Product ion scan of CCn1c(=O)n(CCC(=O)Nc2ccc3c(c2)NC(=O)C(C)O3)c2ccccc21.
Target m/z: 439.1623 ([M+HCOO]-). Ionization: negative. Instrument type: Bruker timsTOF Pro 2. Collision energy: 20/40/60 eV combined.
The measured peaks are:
idx;Ion m/z;norm. int.;Ion
1;132.033;0.03;C7H4N2O-
2;133.040;0.20;C7H5N2O-
3;161.072;0.65;C9H9N2O-
4;203.048;0.04;C10H7N2O3-
5;231.078;0.13;C12H11N2O3-
6;337.131;0.04;C18H17N4O3-
7;349.127;0.03;C19H17N4O3-
8;365.160;0.06;C20H21N4O3-
9;393.156;1.00;C21H21N4O4-
